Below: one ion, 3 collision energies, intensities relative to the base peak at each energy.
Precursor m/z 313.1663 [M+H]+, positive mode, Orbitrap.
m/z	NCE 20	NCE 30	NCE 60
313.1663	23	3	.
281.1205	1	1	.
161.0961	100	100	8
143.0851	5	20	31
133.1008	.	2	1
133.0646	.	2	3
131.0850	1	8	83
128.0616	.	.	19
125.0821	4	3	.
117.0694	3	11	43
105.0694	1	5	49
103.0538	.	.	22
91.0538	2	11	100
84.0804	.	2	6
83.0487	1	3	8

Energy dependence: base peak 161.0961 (C11H13O+) at low CE -> 91.0538 (C7H7+) at high CE.
Formula: C17H20N4O2
Smiles: O=C(N1CC(n2nccn2)C1)C1(c2ccccc2)CCOCC1
